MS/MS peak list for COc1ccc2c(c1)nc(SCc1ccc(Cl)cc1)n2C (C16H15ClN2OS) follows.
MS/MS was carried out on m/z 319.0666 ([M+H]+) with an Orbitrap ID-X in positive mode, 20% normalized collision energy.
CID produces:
  mz[125.0150] = 100 "C7H6Cl+"
  mz[162.9734] = 6
  mz[180.9839] = 10
  mz[194.0506] = 29 "C9H10N2OS+"
  mz[240.9874] = 4
  mz[283.0898] = 2 "C16H15N2OS+"
  mz[319.0661] = 70 "C16H16ClN2OS+"
